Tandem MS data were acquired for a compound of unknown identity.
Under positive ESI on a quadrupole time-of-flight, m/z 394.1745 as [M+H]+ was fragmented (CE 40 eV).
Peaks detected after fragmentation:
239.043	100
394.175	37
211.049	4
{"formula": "C20H22F3N3O2", "groups": "amide, benzene ring, piperidine, pyrazole, trifluoromethyl", "smiles": "n1(-c2ccc(C(=O)N3CCC4(CCOCC4)CC3)cc2)ccc(C(F)(F)F)n1"}
